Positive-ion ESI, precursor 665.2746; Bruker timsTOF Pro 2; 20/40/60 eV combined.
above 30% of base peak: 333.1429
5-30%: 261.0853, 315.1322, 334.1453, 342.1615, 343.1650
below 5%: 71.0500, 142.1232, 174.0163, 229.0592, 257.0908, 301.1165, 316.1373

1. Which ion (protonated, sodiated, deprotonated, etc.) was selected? [2M+H]+
2. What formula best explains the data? C15H19F3N2O3
3. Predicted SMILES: COCC1CN(C(=O)c2ccc(C(F)(F)F)cn2)CC(C)(C)O1
4. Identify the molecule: 6-(methoxymethyl)-2,2-dimethyl-4-[5-(trifluoromethyl)pyridine-2-carbonyl]morpholine
